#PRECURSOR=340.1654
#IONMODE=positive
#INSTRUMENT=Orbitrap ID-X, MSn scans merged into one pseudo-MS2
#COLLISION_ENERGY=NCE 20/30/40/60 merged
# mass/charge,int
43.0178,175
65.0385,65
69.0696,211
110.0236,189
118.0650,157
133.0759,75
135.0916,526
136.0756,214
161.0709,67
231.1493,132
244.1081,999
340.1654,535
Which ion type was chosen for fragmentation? [M+H]+
What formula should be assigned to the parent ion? C19H22N3O3+
Which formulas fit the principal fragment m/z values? 244.1081 C13H14N3O2+, 136.0756 C8H10NO+, 135.0916 C8H11N2+
Identify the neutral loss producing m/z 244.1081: C6H8O
Which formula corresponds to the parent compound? C19H21N3O3
Structure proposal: Cc1oncc1C(=O)Nc1ccc2c(c1)N(C(=O)C1CCCC1)CC2
